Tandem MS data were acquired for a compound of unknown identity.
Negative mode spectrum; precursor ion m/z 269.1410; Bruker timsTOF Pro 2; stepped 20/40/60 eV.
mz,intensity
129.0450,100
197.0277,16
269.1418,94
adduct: [M-H]-
formula: C15H18N4O
name: N-(2,2-dimethylpyrrolidin-3-yl)-1,6-naphthyridine-4-carboxamide
smiles: c1cc(C(=O)NC2CCNC2(C)C)c2cnccc2n1
